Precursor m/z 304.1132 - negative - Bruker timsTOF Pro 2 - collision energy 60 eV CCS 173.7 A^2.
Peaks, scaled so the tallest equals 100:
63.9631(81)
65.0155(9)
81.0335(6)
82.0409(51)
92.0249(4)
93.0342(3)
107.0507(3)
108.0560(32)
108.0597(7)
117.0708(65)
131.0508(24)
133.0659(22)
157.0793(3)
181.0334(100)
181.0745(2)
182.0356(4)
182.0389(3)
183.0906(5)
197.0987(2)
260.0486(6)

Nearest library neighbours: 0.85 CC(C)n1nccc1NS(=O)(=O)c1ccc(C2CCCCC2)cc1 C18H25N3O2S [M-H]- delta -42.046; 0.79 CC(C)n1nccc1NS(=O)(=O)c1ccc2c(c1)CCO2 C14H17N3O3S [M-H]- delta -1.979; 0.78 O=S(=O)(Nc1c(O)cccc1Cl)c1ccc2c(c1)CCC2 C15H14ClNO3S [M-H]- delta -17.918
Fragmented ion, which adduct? [M-H]-
Neutral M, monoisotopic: 305.1198
Candidate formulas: C23H15N (+0.1 ppm), C7H21ClFN7OS (+1.3 ppm), C15H19N3O2S (+2.2 ppm), C12H18ClF2N5 (-4.6 ppm), C9H22Cl2FN5O (+6.3 ppm); 39 CHNOPSFCl formulas within 10 ppm
What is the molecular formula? C15H19N3O2S
What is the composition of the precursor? C15H18N3O2S-
Structure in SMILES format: CC(C)n1nccc1NS(=O)(=O)c1ccc2c(c1)CCC2
